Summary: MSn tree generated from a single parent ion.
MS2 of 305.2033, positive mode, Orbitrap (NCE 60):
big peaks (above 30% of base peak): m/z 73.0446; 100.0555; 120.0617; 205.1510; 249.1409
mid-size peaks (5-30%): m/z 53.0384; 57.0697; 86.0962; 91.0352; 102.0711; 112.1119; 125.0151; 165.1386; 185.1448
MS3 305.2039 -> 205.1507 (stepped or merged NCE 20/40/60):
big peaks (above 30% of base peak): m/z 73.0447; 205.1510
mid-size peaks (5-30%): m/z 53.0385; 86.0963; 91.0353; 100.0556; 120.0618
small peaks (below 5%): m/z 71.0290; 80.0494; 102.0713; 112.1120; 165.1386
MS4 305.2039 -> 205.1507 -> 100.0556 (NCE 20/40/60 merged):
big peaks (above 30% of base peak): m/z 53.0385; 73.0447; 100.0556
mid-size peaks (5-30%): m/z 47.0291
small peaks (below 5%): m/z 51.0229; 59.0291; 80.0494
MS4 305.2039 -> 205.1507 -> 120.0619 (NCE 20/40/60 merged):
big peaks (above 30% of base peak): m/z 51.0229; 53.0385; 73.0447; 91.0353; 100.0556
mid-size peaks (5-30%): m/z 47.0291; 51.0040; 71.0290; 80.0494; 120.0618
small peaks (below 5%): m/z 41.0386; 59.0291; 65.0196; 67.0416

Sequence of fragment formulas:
C15H27F2N2O2+ -(C5H8O2)-> C10H19F2N2+ -(C5H12FN)-> C5H7FN+
C15H27F2N2O2+ -(C5H8O2)-> C10H19F2N2+ -(C5H11N)-> C5H8F2N+
1. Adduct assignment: [M+H]+
2. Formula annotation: C15H26F2N2O2
3. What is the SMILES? C1N(C(=O)OC(C)(C)C)CCC(N2CCCCC2)C1(F)F
